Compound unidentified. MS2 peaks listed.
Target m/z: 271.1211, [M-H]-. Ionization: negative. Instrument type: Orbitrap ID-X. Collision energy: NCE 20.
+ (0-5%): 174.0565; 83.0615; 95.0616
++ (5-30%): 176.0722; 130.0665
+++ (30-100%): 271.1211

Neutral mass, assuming [M-H]-: 271.1211 + 1.0073 = 272.1284 Da.
Entry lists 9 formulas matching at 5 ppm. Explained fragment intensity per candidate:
C11H17FN4O3 -0.3 ppm, 82%
C12H21N2O3P -2.2 ppm, 82%
C6H18ClFN8O +2.8 ppm, 56%
C14H16N4O2 +3.9 ppm, 100%
C8H18F2N4O4 -4.5 ppm, 77%
We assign C14H16N4O2, which fits the MS/MS peaks best (+3.9 ppm; RDBE = 9).
Interpreting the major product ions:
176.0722 C10H10NO2-, loss of C4H5N3
174.0565 C10H8NO2-, loss of C4H7N3
130.0665 C9H8N-, loss of C5H7N3O2
Substructure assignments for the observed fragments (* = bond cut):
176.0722 *N1Cc2ccccc2CC1C(=O)O
174.0565 *N1Cc2ccccc2CC1C(=O)O
130.0665 *C1Cc2ccccc2CN1*
The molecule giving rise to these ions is C1(C(=O)O)Cc2ccccc2CN1Cc1cn(C)nn1 (C14H16N4O2).
